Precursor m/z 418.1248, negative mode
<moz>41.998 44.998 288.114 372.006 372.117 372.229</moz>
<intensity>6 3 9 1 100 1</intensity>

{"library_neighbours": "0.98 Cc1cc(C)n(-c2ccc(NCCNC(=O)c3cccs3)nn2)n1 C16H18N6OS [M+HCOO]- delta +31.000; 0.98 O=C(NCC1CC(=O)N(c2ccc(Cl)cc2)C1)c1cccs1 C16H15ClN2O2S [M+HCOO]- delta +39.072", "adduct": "[M+HCOO]-", "neutral_mass": "373.1260", "candidate_formulas": "C13H26Cl2FN5S (-1.1 ppm), C13H28ClN3O3S2 (+1.4 ppm), C19H20FN3O2S (+1.5 ppm), C12H28N3O4PS2 (+1.9 ppm), C10H21ClFN7O5 (-2.9 ppm); 48 CHNOPSFCl formulas within 5 ppm", "formula": "C19H20FN3O2S", "fragments": "372.117 C19H19FN3O2S-, 41.998 CNO-", "neutral_losses": "CH2O2 (formic acid from the adduct) to 372.117", "diagnostic_ions": "41.998 = cyanate", "smiles": "C1C2CC(NC(=O)c3cccs3)C1N(C(=O)NCc1cccc(F)c1)C2", "name": "N-[(3-FLUOROPHENYL)METHYL]-6-(THIOPHENE-2-AMIDO)-2-AZABICYCLO[2.2.1]HEPTANE-2-CARBOXAMIDE", "instrument": "Orbitrap ID-X", "collision_energy": "NCE 20"}
